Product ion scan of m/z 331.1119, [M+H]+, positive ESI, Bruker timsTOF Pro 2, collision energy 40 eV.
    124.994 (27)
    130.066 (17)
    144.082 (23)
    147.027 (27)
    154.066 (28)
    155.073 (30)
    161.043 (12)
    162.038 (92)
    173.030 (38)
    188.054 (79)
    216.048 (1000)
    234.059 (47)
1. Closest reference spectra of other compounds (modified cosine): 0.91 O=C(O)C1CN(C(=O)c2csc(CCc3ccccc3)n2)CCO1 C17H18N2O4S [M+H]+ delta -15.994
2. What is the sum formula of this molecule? C17H18N2O3S
3. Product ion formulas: 216.048 C12H10NOS+, 188.054 C11H10NS+
4. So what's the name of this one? 1-[2-(2-phenylethyl)-1,3-thiazole-4-carbonyl]pyrrolidine-3-carboxylic acid
5. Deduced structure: O=C(O)C1CCN(C(=O)c2csc(CCc3ccccc3)n2)C1
